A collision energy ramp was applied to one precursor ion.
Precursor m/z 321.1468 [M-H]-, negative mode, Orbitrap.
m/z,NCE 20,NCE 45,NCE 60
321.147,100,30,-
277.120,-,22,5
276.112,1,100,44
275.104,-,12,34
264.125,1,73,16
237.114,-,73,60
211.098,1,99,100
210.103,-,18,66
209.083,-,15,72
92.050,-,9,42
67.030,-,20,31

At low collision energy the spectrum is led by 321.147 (C17H17N6O-); at high energy, 211.098 (C12H11N4-) takes over.
Q: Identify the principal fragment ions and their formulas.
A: 277.120 C15H13N6-, 275.104 C15H11N6-, 211.098 C12H11N4-, 209.083 C12H9N4-, 67.030 C3H3N2-
Q: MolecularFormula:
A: C17H18N6O
Q: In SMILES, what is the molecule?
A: OCCn1cc(Nc2nc(-c3cccnc3)nc3c2CCC3)cn1
